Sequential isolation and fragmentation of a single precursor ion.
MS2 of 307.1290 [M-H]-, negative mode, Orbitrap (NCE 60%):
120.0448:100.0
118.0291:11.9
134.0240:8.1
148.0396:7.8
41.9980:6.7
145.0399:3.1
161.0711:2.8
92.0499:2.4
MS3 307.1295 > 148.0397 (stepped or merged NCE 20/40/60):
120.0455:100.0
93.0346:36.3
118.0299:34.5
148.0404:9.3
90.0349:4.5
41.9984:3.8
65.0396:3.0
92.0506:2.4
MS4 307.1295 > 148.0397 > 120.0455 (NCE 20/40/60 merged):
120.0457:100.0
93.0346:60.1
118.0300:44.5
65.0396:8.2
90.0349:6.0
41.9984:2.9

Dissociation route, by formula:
C15H19N2O5- -(C7H13NO3)-> C8H6NO2- -(CO)-> C7H6NO-
Question: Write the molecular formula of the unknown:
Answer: C15H20N2O5
Question: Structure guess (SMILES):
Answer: COCCC(C)(O)CNC(=O)Cn1c(=O)oc2ccccc21
